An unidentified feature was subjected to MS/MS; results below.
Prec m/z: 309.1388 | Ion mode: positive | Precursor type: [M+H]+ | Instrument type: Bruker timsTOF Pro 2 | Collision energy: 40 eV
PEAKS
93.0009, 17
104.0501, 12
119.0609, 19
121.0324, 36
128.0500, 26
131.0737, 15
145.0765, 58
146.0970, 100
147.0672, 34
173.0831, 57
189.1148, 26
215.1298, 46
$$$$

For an [M+H]+ ion, the uncharged species has mass 309.1388 - 1.0073 = 308.1315 Da.
Mass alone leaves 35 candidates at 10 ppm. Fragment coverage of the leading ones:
C12H14F2N8 +1.9 ppm, 100%
C14H20N4O2S +2.7 ppm, 100%
C19H17FN2O -3.1 ppm, 100%
In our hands C14H20N4O2S and C12H14F2N8 covered the product ions equally; we went with C14H20N4O2S (+2.7 ppm, RDBE 7).
Explained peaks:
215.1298 C12H15N4+, loss of C2H6O2S
189.1148 C10H13N4+, loss of C4H8O2S
173.0831 C9H9N4+, loss of C5H12O2S
147.0672 C7H7N4+, loss of C7H14O2S
121.0324 C4H9O2S+, loss of C10H12N4
93.0009 C2H5O2S+, loss of C12H16N4
Portions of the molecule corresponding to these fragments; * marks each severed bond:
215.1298 *CCn1nnc(-c2ccc(C(C)C)cc2)n1
189.1148 *n1nnc(-c2ccc(C(C)C)cc2)n1
147.0672 *c1ccc(-c2nnn(*)n2)cc1
121.0324 *CCS(=O)(=O)CC
All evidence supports C14H20N4O2S with the connectivity CCS(=O)(=O)CCn1nnc(-c2ccc(C(C)C)cc2)n1.
